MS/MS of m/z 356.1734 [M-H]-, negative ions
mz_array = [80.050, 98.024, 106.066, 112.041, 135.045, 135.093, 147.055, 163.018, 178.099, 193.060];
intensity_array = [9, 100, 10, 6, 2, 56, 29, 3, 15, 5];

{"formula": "C18H23N5O3", "precursor_ion": "C18H22N5O3-", "smiles": "Cc1ocnc1CNC(=O)C1CC(=O)N(C2CC2)C1c1cnn(C)c1C", "instrument": "Bruker timsTOF Pro 2", "collision_energy": "40 eV", "ccs": "187.8"}
